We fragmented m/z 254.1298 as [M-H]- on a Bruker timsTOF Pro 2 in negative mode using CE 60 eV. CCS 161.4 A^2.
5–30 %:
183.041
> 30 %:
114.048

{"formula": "C15H17N3O", "groups": "amide; benzene ring; pyrazole", "smiles": "CN(CC1CC1)C(=O)c1c[nH]nc1-c1ccccc1", "name": "N-(cyclopropylmethyl)-N-methyl-3-phenyl-1H-pyrazole-4-carboxamide"}
